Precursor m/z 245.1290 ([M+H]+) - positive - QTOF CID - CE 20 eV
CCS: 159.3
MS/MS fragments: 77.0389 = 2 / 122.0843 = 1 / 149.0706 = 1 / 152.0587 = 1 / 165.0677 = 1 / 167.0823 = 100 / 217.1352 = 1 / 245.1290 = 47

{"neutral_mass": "244.1212", "precursor_ion": "C14H17N2O2+", "fragments": "167.0823 C8H11N2O2+", "formula": "C14H16N2O2", "smiles": "C#CC(OC(=O)c1ccnc(N(C)C)c1)C1CC1", "name": "1-cyclopropylprop-2-yn-1-yl 2-(dimethylamino)pyridine-4-carboxylate"}
